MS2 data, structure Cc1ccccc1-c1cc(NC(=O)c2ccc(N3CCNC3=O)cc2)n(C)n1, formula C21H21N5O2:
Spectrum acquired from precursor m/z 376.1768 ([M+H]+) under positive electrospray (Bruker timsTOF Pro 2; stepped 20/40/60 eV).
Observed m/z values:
189.067:100 376.178:53 105.058:12 188.119:9 161.071:7 91.055:3 118.065:2
